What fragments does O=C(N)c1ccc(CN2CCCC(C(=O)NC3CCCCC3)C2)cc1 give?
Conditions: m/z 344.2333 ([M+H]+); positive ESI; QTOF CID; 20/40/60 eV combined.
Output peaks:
{"peak_mz": [77.0388,79.0546,84.0811,106.0659,134.0610,177.1027,217.1340,227.1185,245.1290,344.2342],
 "y": [3,2,3,65,53,3,21,11,16,100]}
Collision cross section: 193.6
